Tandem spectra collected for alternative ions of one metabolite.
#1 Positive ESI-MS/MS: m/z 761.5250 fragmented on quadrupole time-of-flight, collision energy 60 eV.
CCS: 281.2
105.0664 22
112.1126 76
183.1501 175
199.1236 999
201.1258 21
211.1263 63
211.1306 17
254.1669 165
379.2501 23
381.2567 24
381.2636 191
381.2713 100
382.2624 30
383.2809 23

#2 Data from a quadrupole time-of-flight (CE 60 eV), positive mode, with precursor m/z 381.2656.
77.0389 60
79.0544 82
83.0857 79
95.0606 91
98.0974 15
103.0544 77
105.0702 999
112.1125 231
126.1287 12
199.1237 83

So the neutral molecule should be 380.2589 from 761.5250 as [2M+H]+; 380.2583 from 381.2656 as [M+H]+.
Q: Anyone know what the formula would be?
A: C23H32N4O
Q: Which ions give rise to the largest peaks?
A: from the [2M+H]+ precursor, 381.2636 C23H33N4O+, 254.1669 C16H20N3+, 199.1236 C13H15N2+, 183.1501 C10H19N2O+, 112.1126 C7H14N+
Q: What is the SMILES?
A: CC(C(=O)NC1CCCCC1)N1CCc2c(ncn2CCc2ccccc2)C1
